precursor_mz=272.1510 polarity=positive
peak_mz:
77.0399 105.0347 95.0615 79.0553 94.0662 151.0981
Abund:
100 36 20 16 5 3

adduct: [M+H]+
candidate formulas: C14H17N5O (+1.5 ppm), C14H25NS2 (+3.3 ppm), C9H23FN3O3P (-8.8 ppm); 14 CHNOPSFCl formulas within 10 ppm
formula: C14H17N5O
fragments: 105.0347 C7H5O+; 94.0662 C6H8N+; 79.0553 C6H7+; 77.0399 C6H5+
rdbe: 9
smiles: Cn1nnc(C2(NC(=O)c3ccccc3)CCCC2)n1
instrument: Bruker timsTOF Pro 2
collision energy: 60 eV
ccs: 161.3
